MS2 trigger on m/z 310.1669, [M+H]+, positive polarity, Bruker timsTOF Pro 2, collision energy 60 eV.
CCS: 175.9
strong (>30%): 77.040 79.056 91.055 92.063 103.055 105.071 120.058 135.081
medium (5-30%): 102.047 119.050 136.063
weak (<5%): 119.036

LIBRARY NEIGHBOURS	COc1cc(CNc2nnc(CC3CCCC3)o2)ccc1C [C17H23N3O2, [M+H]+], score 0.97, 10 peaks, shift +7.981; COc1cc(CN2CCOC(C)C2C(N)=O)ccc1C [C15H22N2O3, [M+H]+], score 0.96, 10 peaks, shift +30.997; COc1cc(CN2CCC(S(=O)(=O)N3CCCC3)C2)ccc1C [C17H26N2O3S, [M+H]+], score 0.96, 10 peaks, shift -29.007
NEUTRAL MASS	309.1590
FORMULA	C17H19N5O
SMILES	COc1cc(CNc2ncnc3c2ncn3C2CC2)ccc1C
